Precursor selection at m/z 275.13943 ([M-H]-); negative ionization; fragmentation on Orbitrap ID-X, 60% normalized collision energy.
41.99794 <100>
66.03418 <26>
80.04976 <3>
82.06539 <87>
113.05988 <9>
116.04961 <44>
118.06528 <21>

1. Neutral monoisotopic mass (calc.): 276.1474
2. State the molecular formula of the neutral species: C15H20N2O3
3. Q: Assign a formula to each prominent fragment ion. 118.06528 C8H8N-, 116.04961 C8H6N-, 113.05988 C6H9O2-, 82.06539 C5H8N-, 66.03418 C4H4N-, 41.99794 CNO-
4. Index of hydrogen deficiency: 7
5. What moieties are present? carboxylic acid; urea; benzene ring
6. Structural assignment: CC(C)CC(NC(=O)N1CCc2ccccc21)C(=O)O
7. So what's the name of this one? (Indoline-1-carbonyl)-L-leucine
